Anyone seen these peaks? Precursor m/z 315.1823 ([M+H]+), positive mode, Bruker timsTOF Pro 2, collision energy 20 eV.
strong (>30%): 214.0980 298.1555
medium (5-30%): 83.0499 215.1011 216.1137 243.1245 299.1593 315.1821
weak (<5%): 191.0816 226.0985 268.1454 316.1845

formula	C17H22N4O2
rdbe	9
smiles	Cc1cc(C(=O)Nc2cccc(CN)c2)n(C2CCOCC2)n1
